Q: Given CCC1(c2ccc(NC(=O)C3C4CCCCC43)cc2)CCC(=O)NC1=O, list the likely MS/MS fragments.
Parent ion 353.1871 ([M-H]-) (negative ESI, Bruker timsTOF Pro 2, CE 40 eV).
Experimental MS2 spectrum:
MZ = [187.052, 202.075, 229.063, 238.127, 239.131, 268.171, 323.142, 324.149, 353.187];
y = [6, 30, 59, 3, 5, 8, 8, 100, 14];
Collision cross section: 200.6
